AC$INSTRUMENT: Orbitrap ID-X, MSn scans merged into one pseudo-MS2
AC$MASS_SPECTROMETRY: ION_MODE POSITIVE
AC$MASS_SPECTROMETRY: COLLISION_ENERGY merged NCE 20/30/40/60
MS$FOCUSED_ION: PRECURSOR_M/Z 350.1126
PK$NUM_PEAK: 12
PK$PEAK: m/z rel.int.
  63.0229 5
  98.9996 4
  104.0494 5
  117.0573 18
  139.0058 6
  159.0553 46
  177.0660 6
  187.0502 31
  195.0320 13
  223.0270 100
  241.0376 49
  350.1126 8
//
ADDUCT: [M+H]+
FORMULA: C14H16ClN7O2
FRAGMENTS: 223.0270 C10H8ClN2O2+, 195.0320 C9H8ClN2O+, 187.0502 C10H7N2O2+, 159.0553 C9H7N2O+, 139.0058 C6H4ClN2+, 117.0573 C8H7N+, 104.0494 C7H6N+
SMILES: CN(C)c1n[nH]c(NC(=O)c2ccc(Cl)c(N3CCNC3=O)c2)n1
